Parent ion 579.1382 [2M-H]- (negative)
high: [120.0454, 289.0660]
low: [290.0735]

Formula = C14H14N2O3S
Smiles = Cc1nc(C)c(CNC(=O)c2cccc(C(=O)O)c2)s1
Instrument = Bruker timsTOF Pro 2
Collision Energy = stepped 20/40/60 eV
Ccs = 236.1
